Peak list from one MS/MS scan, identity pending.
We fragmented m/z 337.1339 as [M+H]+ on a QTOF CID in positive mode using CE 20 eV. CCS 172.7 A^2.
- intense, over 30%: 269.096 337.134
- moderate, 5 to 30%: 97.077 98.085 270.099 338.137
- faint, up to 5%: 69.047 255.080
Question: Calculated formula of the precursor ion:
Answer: C15H21N4O3S+
Question: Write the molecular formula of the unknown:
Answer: C15H20N4O3S
Question: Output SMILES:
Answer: c1(OC)ccccc1S(=O)(=O)N1CCN(C)C(c2ncc[nH]2)C1
